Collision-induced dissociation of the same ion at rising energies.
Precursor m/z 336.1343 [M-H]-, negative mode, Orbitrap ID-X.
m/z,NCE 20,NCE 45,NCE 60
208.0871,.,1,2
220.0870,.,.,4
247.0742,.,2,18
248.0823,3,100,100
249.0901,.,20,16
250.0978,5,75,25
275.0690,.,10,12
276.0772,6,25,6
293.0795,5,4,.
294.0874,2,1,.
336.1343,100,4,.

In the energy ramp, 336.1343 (C19H18N3O3-) starts as the base peak and 248.0823 (C15H10N3O-) ends as it.
formula	C19H19N3O3
smiles	Cc1ccc2c(Nc3ccc(O)cc3)c(C(=O)OC(C)C)cnc2n1
name	PROPAN-2-YL 4-[(4-HYDROXYPHENYL)AMINO]-7-METHYL-1,8-NAPHTHYRIDINE-3-CARBOXYLATE
